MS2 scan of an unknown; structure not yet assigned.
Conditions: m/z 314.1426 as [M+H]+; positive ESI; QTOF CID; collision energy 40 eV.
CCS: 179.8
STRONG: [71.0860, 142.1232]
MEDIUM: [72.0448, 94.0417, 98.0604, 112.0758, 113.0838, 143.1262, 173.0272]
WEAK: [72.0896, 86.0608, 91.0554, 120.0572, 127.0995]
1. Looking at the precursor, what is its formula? C15H24NO4S+
2. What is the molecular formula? C15H23NO4S
3. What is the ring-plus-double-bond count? 5
4. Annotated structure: CCC(C)(C)C(=O)NCCOc1ccc(S(C)(=O)=O)cc1
